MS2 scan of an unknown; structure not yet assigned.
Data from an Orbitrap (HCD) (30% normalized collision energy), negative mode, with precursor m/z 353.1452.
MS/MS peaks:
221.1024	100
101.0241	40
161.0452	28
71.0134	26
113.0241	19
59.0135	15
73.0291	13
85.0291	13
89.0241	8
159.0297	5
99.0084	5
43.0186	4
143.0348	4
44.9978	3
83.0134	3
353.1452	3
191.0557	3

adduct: [M-H]-
formula: C14H26O10
smiles: CCCOC1OC(CO)C(O)C(O)C1OC1OCC(O)C(O)C1O
